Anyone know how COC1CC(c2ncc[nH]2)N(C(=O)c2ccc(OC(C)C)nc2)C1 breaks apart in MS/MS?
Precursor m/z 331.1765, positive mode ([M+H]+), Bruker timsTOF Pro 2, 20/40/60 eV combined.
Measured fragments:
mz <- c(69.0444, 94.0289, 95.0605, 100.0756, 119.0608, 122.0240, 164.0711, 168.1137, 195.0774, 237.1240, 289.1300, 331.1774)
intensity <- c(0.04, 0.18, 0.03, 0.03, 0.74, 1.00, 0.11, 0.06, 0.03, 0.03, 0.22, 0.48)
annotation <- c("C3H5N2+", "C5H4NO+", "C5H7N2+", "C5H10NO+", "C7H7N2+", "C6H4NO2+", "C9H10NO2+", "C8H14N3O+", "C9H11N2O3+", "C12H17N2O3+", "C14H17N4O3+", "C17H23N4O3+")
